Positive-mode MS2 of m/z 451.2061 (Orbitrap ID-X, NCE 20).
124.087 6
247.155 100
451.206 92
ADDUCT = [M+H]+
NEUTRAL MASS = 450.1991
FORMULA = C21H25F3N6O2
PRECURSOR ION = C21H26F3N6O2+
FRAGMENTS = 247.155 C13H19N4O+
CLASS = Organoheterocyclic compounds > Pyridopyrimidines
NAME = Leniolisib
SMILES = C1CC(Nc2ncnc3c2CN(c2cnc(OC)c(C(F)(F)F)c2)CC3)CN1C(=O)CC
